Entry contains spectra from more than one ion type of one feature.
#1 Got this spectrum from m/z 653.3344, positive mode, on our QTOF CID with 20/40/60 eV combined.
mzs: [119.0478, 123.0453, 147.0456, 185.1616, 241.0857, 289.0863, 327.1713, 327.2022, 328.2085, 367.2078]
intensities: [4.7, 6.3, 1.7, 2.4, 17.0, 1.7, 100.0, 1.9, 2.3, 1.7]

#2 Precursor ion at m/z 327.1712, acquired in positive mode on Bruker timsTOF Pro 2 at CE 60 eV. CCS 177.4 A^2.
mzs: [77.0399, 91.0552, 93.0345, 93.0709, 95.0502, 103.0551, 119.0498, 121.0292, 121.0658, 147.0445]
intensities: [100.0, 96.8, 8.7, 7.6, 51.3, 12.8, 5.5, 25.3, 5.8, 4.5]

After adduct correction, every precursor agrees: 326.1636 from 653.3344 as [2M+H]+; 326.1639 from 327.1712 as [M+H]+.
{"formula": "C19H22N2O3", "fragments": "from the [2M+H]+ precursor, 327.1713 C19H23N2O3+; 241.0857 C15H13O3+; 123.0453 C7H7O2+; 119.0478 C8H7O+", "smiles": "NC1CCN(C(=O)c2ccccc2OCCOc2ccccc2)C1"}
